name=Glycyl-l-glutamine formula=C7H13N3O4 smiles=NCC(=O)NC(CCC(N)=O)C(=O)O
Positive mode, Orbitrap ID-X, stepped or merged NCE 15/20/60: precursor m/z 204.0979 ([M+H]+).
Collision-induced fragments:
pic 56.0493 / 73; pic 68.0493 / 129; pic 75.0551 / 155; pic 84.0442 / 1000; pic 96.0442 / 31; pic 129.0657 / 39; pic 130.0497 / 595; pic 141.0658 / 29; pic 147.0764 / 140; pic 152.0341 / 37; pic 169.0609 / 67; pic 170.0448 / 553; pic 186.0875 / 25; pic 187.0715 / 238; pic 204.0982 / 56
